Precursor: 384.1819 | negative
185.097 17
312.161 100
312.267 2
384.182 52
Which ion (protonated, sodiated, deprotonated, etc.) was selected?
[M-H]-
Monoisotopic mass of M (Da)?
385.1889
Neutral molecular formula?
C22H27NO5
Annotate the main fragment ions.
312.161 C19H22NO3-, 185.097 C13H13O-
Any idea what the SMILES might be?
CC(C)c1cccc(-c2ccc(C(=O)N(CCC(=O)O)C3CCOCC3)o2)c1
MS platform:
Bruker timsTOF Pro 2
CE:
20 eV
Collision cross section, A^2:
200.0
